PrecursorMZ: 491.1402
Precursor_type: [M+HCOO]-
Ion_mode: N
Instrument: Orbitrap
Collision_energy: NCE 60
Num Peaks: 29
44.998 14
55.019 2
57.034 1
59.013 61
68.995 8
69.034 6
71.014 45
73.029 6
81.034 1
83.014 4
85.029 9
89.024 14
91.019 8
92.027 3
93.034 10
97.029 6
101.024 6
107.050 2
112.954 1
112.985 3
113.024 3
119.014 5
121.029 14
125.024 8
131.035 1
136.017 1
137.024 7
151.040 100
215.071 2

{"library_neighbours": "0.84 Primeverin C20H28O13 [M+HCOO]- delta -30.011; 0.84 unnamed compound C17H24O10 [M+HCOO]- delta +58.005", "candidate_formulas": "C19H26O12 (-1.0 ppm), C14H28F5N2O4PS (-1.7 ppm), C17H25ClFN6O3P (+4.9 ppm); 133 CHNOPSFCl formulas within 5 ppm", "formula": "C19H26O12", "diagnostic_ions": "59.013 = acetate or sugar cross-ring ion", "smiles": "COC(=O)c1ccccc1OC1OC(COC2OCC(O)C(O)C2O)C(O)C(O)C1O", "name": "Gaultherin"}
